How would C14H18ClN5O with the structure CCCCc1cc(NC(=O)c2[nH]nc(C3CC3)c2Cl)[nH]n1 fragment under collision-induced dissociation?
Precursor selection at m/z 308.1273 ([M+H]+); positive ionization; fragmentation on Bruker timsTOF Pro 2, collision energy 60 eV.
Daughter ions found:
      peak       Mass    rel_int assignment
-------------------------------------------
         1     77.039        100
         2     78.034          8     C5H4N+
         3     78.046         32
         4     84.056         27    C3H6N3+
         5     86.963         14
         6     87.000         19
         7     97.064          9
         8    105.033          7
         9    105.045          8    C6H5N2+
        10    112.979          9
        11    140.119         19   C7H14N3+
        12    169.017         17 C7H6ClN2O+
